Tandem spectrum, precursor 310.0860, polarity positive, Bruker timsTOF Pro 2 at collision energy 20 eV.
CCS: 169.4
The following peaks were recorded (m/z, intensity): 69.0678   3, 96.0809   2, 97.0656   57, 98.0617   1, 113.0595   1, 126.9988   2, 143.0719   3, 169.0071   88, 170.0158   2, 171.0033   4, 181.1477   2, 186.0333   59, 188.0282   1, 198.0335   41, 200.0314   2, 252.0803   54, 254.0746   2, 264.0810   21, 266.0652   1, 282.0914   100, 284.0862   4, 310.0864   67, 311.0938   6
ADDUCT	[M+H-NH3]+
CANDIDATE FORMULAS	C13H18N4O4S (+1.2 ppm), C10H16F6N2O3 (-3.8 ppm), C8H19ClN8O2S (+3.8 ppm), C10H17ClF2N6O2 (-5.2 ppm), C17H20ClFO3 (-9.9 ppm); 64 CHNOPSFCl formulas within 10 ppm
FORMULA	C13H18N4O4S
FRAGMENTS	282.0914 C12H16N3O3S+, 252.0803 C11H14N3O2S+, 186.0333 C6H8N3O2S+, 169.0071 C6H5N2O2S+, 97.0656 C6H9O+
NEUTRAL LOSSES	CO (carbon monoxide) to 282.0914
SMILES	CC(=O)Nc1nc(C(=O)NCC2(C(N)=O)CCOCC2)cs1
